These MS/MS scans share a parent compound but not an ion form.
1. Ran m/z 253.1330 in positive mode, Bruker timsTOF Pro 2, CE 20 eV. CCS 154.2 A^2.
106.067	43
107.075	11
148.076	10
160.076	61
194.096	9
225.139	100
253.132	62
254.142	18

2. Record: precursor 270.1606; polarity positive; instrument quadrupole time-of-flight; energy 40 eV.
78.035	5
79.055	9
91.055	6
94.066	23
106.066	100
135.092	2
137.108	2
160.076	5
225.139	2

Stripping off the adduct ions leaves 269.1523 from 253.1330 as [M+H-NH3]+, 269.1533 from 270.1606 as [M+H]+.
{"formula": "C16H19N3O", "fragments": "from the [M+H]+ precursor, 160.076 C10H10NO+, 106.066 C7H8N+, 94.066 C6H8N+, 91.055 C7H7+, 79.055 C6H7+", "smiles": "CN(CCc1ccccn1)C(=O)C(N)c1ccccc1", "name": "2-amino-N-methyl-2-phenyl-N-[2-(pyridin-2-yl)ethyl]acetamide"}
